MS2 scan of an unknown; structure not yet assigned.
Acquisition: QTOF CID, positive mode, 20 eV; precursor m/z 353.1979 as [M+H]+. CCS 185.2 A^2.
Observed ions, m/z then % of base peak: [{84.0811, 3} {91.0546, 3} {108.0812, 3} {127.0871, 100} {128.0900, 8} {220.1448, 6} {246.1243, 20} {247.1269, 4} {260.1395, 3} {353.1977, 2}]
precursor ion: C20H25N4O2+
formula: C20H24N4O2
smiles: O=C(NCc1ccccc1)NC1CCN(C(=O)Nc2ccccc2)CC1
